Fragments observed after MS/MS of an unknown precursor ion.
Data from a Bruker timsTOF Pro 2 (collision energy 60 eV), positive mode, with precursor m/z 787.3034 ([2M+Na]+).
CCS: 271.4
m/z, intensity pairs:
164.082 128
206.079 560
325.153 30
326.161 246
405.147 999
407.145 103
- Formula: C18H26N2O5S
- SMILES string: COC(=O)C1(NC(=O)CN(c2ccccc2C)S(C)(=O)=O)CCCCC1
